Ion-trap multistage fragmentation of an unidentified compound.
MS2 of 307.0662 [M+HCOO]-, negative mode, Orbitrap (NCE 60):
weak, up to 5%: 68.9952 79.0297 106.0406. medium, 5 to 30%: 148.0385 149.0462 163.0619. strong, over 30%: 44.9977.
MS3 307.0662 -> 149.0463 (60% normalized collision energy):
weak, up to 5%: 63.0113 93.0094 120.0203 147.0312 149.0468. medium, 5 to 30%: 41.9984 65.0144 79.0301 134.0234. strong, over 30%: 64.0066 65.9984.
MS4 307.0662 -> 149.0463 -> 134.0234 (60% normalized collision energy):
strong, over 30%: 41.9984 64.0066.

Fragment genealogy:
C10H10F3N4O4- -(C4H5F3O3)-> C6H5N4O- -(CH3)-> C5H2N4O-
Question: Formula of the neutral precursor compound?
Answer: C9H9F3N4O2
Question: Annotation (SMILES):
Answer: C(F)(F)(F)C(O)Cn1cnc2c(cnn2C)c1=O
